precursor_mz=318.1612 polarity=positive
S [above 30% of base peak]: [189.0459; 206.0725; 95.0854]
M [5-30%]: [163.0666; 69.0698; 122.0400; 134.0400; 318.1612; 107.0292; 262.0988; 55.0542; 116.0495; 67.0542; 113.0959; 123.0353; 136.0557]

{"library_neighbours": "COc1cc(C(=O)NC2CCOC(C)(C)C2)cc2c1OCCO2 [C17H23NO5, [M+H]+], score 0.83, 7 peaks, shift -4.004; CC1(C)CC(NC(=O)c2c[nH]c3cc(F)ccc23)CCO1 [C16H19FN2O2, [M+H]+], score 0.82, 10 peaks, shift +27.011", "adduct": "[M+H]+", "neutral_mass": "317.1540", "candidate_formulas": "C17H20FN3O2 (-0.1 ppm), C9H22ClF2N7O (-1.0 ppm), C18H24NO2P (-1.7 ppm); 15 CHNOPSFCl formulas within 5 ppm", "formula": "C17H20FN3O2", "fragments": "206.0725 C10H9FN3O+, 189.0459 C10H6FN2O+, 163.0666 C9H8FN2+, 95.0854 C7H11+, 69.0698 C5H9+", "smiles": "CC1(C)CC(NC(=O)c2cnn(-c3ccccc3F)c2)CCO1", "instrument": "Orbitrap ID-X, MSn scans merged into one pseudo-MS2", "collision_energy": "merged NCE 15/20/30/40/60"}
